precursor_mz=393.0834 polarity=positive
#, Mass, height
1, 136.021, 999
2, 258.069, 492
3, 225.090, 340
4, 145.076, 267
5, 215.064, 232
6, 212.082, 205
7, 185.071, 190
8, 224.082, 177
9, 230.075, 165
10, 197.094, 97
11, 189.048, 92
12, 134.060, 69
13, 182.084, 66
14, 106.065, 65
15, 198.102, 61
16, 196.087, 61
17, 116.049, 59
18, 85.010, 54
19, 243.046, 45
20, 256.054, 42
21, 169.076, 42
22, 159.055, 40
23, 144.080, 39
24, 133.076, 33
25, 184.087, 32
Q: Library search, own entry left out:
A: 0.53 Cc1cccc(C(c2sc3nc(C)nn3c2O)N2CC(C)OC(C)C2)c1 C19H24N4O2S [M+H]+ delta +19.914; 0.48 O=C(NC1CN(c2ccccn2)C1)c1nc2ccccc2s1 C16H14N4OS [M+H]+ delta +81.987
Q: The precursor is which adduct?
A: [M+H]+
Q: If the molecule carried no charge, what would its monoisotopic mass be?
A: 392.0766
Q: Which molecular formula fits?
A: C20H16N4OS2
Q: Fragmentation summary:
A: 258.069 C13H12N3OS+; 225.090 C13H11N3O+; 215.064 C12H11N2S+; 212.082 C12H10N3O+; 136.021 C7H6NS+
Q: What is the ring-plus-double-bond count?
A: 15
Q: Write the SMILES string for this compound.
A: c1cccc2sc(C(=O)Nc3c4c(nn3-c3ccccc3C)CSC4)nc12
Q: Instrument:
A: Orbitrap ID-X
Q: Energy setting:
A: NCE 60
